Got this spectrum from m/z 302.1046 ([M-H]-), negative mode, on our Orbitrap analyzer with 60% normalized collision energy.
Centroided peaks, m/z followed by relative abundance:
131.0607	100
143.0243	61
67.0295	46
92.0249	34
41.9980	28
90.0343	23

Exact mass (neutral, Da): 303.1120
Which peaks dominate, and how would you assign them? 90.0343 C6H4N-; 41.9980 CNO-
From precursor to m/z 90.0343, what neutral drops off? C11H8N4O
Candidate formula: C17H13N5O
Chemical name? N-(3-CYANOPHENYL)-7-CYCLOPROPYLPYRAZOLO[1,5-A]PYRIMIDINE-5-CARBOXAMIDE
Please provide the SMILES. N#Cc1cccc(NC(=O)c2cc(C3CC3)n3nccc3n2)c1
